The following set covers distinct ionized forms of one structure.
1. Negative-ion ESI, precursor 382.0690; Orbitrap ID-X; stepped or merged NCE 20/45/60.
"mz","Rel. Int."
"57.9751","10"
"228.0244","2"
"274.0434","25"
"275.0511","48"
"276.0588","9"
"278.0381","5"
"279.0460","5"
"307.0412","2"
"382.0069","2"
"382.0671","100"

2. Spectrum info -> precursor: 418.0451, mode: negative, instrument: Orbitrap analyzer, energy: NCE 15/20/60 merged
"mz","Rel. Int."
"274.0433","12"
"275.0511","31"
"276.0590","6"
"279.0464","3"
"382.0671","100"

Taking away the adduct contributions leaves 383.0763 from 382.0690 as [M-H]-, 383.0757 from 418.0451 as [M+Cl]-.
What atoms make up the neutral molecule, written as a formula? C19H17N3O2S2. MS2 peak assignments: from the [M-H]- precursor, 276.0588 C16H10N3S-; 274.0434 C16H8N3S-. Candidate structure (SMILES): CC(C)S(=O)(=O)c1ccc2nccc(Nc3ccc4scnc4c3)c2c1.
